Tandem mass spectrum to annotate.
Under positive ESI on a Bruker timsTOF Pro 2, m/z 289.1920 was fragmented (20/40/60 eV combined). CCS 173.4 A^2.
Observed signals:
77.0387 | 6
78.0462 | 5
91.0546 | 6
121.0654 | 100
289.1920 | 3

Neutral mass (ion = [M+H]+): 289.1920 - 1.0073 = 288.1847 Da.
11 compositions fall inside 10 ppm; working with C17H24N2O2 (+3.3 ppm; RDBE 7).
Fragment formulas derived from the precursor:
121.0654 C8H9O+, loss of C9H16N2O; methoxybenzyl
91.0546 C7H7+, loss of C10H18N2O2; benzyl/tropylium
78.0462 C6H6+, loss of C11H19N2O2
77.0387 C6H5+, loss of C11H20N2O2; phenyl
Give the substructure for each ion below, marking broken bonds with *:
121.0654 *Cc1ccc(OC)cc1
91.0546 *Cc1ccc(*)cc1
78.0462 *c1ccc(*)cc1
77.0387 *c1ccc(*)cc1
We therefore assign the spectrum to c1cc(OC)ccc1CN(C(=O)CC1(N)CCC1)C1CC1, a compound of formula C17H24N2O2.
Isomeric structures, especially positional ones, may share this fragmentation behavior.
